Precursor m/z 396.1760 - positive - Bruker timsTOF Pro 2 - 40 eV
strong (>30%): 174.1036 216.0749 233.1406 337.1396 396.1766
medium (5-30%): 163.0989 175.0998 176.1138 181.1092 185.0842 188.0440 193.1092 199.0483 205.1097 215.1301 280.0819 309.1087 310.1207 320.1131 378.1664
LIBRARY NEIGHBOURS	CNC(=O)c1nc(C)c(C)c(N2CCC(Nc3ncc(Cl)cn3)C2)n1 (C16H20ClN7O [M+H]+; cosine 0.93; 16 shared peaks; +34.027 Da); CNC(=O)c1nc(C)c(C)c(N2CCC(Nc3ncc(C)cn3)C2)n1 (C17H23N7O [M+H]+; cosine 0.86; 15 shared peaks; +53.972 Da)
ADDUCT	[M+H]+
CANDIDATE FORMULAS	C19H24ClF2N5 (-0.3 ppm), C12H26FN9OS2 (+0.4 ppm), C17H20F3N7O (+1.5 ppm), C18H28ClF2NO4 (+3.1 ppm), C30H21N (+3.4 ppm); 98 CHNOPSFCl formulas within 10 ppm
FORMULA	C17H20F3N7O
NAME	N,4,5-trimethyl-6-[(3R)-3-{[4-(trifluoromethyl)pyrimidin-2-yl]amino}pyrrolidin-1-yl]pyrimidine-2-carboxamide
SMILES	CNC(=O)c1nc(C)c(C)c(N2CCC(Nc3nccc(C(F)(F)F)n3)C2)n1
